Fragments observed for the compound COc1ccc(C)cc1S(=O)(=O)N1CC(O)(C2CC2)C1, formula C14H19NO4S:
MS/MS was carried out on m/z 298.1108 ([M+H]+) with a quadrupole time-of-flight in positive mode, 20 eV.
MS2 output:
strong (>30%): 185.0273 [C8H9O3S+]
medium (5-30%): 91.0547 [C7H7+] 93.0702 [C7H9+] 94.0653 [C6H8N+] 121.0649 [C8H9O+] 135.0811 137.0605 139.0213 [C7H7OS+] 169.0322 [C8H9O2S+] 187.0234 216.1382 280.1011 [C14H18NO3S+]
weak (<5%): 77.0389 [C6H5+] 95.0727 [C6H9N+]
Ion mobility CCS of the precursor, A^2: 164.5
